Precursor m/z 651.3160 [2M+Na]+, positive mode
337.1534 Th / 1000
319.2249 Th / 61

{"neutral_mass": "314.1630", "formula": "C18H22N2O3", "fragments": "337.1534 C18H22N2NaO3+", "instrument": "Bruker timsTOF Pro 2", "collision_energy": "stepped 20/40/60 eV", "ccs": "253.9"}
